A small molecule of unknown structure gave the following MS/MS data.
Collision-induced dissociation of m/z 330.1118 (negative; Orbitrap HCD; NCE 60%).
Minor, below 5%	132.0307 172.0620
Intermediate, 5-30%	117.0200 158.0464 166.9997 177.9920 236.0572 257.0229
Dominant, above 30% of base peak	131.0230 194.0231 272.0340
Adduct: [M-H]-
Formula: C16H18ClN5O
Smiles: COc1ccc(CNc2nc(Cl)nc3c2ncn3C(C)C)cc1
